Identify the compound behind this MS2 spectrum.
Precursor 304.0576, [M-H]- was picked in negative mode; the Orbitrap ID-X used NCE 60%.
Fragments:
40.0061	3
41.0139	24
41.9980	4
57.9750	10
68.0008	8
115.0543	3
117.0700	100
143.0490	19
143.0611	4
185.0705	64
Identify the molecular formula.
C14H15N3OS2
Molecular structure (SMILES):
CCSc1nnc(NC(=O)C2CC2c2ccccc2)s1
